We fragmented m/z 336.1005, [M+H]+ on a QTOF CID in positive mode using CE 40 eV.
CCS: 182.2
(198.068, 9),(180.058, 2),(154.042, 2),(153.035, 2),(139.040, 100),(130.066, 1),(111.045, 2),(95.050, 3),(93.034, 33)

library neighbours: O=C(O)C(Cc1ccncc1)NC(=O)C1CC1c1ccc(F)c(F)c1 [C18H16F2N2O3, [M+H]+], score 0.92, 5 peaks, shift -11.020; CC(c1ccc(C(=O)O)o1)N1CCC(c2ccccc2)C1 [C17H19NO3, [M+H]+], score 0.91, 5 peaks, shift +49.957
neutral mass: 335.0924
formula: C17H18ClNO4
precursor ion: C17H19ClNO4+
rdbe: 9
smiles: c1cc(C(=O)O)oc1C(C)N1CCOC(c2ccc(Cl)cc2)C1
